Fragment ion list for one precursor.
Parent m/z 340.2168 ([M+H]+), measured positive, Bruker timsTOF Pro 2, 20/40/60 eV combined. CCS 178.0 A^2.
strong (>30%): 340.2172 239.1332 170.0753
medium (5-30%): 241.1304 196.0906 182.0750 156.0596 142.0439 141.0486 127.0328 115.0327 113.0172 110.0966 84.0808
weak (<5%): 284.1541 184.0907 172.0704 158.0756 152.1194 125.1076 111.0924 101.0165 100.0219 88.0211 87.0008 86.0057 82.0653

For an [M+H]+ ion, the uncharged species has mass 340.2168 - 1.0073 = 339.2095 Da.
With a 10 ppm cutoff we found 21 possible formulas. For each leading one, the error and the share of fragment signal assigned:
C16H29N5OS +0.7 ppm, 93%
C14H31FN3O3P +2.4 ppm, 60%
C13H27F2N5O3 +3.9 ppm, 78%
C16H29N5OS accounts for the largest share of fragment intensity and is selected (+0.7 ppm, RDBE 5).
Product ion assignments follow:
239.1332 C11H19N4S+, loss of C5H11NO
196.0906 C9H14N3S+, loss of C7H16N2O
182.0750 C8H12N3S+, loss of C8H18N2O
170.0753 C7H12N3S+, loss of C9H18N2O
156.0596 C6H10N3S+, loss of C10H20N2O
127.0328 C5H7N2S+, loss of C11H23N3O
84.0808 C5H10N+, loss of C11H20N4OS
Explained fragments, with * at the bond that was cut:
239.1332 *C(C)N1CCCN(c2nc(CC)ns2)CC1
196.0906 *CCCN(CC*)c1nc(CC)ns1
Result: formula C16H29N5OS, SMILES CCc1nsc(N2CCCN(C(C)C(=O)NC(C)(C)C)CC2)n1
